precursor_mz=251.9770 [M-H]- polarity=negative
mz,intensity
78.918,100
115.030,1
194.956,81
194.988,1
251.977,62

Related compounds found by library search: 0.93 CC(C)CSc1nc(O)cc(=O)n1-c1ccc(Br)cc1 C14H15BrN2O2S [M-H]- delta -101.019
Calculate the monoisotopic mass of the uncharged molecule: 252.9851
Formula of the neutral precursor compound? C9H8BrN3O
Precursor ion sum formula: C9H7BrN3O-
MS2 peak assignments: 194.956 C7H4BrN2-; 78.918 Br-
Indicative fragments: 78.918 = bromide
Name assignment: 5-bromo-N-methyl-1H-indazole-3-carboxamide
Elucidated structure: CNC(=O)c1n[nH]c2ccc(Br)cc12
Which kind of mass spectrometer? Orbitrap ID-X
Collision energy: merged NCE 20/30/60
